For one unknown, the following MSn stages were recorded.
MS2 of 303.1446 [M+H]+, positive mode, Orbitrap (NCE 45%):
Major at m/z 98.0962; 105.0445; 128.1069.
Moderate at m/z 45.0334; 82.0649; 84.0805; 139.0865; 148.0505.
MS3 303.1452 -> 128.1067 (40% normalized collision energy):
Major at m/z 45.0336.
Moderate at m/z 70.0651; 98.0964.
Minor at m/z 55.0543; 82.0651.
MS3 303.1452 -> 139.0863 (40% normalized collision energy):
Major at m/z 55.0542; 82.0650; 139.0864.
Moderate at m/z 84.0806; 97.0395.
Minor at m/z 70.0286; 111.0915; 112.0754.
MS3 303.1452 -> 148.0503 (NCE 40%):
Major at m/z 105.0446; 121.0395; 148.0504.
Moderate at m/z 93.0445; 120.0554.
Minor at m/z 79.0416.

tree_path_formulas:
C15H19N4O3+ -(C8H5N3O2)-> C7H14NO+
C15H19N4O3+ -(C8H8N2O2)-> C7H11N2O+
C15H19N4O3+ -(C8H13NO2)-> C7H6N3O+
Which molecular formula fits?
C15H18N4O3
Report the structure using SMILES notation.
COCC(=O)N1CCCCC1c1nc(-c2cccnc2)no1
Which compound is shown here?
2-METHOXY-1-{2-[3-(PYRIDIN-3-YL)-1,2,4-OXADIAZOL-5-YL]PIPERIDIN-1-YL}ETHAN-1-ONE
